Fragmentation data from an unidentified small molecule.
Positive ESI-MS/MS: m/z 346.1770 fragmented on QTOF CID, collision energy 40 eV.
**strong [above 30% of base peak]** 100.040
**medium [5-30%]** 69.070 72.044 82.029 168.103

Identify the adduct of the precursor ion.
[M+H]+
Calculate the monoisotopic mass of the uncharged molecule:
345.1689
Looking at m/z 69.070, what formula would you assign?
C5H9+
Formula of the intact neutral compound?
C18H23N3O4
Rings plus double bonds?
9
Assigned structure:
COc1ccc(-c2noc(CCC(=O)NC3CCCC3)n2)cc1OC
